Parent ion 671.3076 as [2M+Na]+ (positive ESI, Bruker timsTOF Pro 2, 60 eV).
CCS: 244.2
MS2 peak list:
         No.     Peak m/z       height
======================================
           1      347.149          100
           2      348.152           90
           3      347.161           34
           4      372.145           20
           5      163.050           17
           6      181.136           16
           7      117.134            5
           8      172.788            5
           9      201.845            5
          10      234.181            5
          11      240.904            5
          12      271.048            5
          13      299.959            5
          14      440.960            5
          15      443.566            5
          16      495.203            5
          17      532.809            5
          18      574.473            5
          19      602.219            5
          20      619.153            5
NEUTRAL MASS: 324.1586
PRECURSOR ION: C36H40N8NaO4+
FRAGMENTS: 347.149 C18H20N4NaO2+
FORMULA: C18H20N4O2
RDBE: 11
GROUPS: lactam, urea, benzene ring, pyridine
SMILES: CN1CC(NC(=O)NCc2cccc(-c3cccnc3)c2)CC1=O
